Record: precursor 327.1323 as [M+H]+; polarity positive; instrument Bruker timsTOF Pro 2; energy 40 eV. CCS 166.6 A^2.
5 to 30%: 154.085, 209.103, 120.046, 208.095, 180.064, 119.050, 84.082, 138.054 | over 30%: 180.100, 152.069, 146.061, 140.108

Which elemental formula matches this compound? C16H17F3N2O2. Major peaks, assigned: 209.103 C9H14F3NO+; 208.095 C9H13F3NO+; 180.100 C8H13F3N+; 180.064 C7H9F3NO+; 154.085 C6H11F3N+; 152.069 C6H9F3N+; 140.108 C8H14NO+; 84.082 C5H10N+. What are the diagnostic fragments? 84.082 = tetrahydropyridinium (piperidine type). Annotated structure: CC(Oc1ccccc1C#N)C(=O)N1CCCC(C(F)(F)F)C1.
